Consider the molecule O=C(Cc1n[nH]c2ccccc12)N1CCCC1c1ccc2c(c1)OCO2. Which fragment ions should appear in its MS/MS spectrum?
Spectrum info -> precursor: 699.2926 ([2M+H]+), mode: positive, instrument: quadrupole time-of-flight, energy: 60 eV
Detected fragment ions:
70.0652	26
117.0702	55
131.0608	20
145.0651	28
159.0558	37
175.0763	100
188.0812	11
192.1022	27
194.0928	5
228.1125	15
332.1399	8
350.1508	48
CCS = 251.4
